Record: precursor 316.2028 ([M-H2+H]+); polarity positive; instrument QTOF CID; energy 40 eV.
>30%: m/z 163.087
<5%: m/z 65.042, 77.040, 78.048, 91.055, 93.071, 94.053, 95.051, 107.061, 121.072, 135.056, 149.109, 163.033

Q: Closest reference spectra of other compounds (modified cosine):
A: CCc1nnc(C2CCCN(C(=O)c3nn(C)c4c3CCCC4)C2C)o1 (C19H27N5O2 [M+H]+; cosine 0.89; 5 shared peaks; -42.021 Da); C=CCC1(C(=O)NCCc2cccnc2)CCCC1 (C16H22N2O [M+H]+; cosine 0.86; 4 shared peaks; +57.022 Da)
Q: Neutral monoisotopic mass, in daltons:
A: 317.2103
Q: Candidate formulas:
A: C16H32NO3P (-2.5 ppm), C18H27N3O2 (+2.7 ppm), C13H28ClN7 (+5.4 ppm), C11H24FN9O (+7.5 ppm), C13H25F2N7 (-8.8 ppm); 12 CHNOPSFCl formulas within 10 ppm
Q: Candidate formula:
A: C18H27N3O2
Q: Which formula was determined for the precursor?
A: C18H26N3O2+
Q: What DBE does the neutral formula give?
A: 7
Q: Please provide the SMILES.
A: CCOC1CC(NC(=O)c2nc(C)n3c2CCCC3)C12CCC2
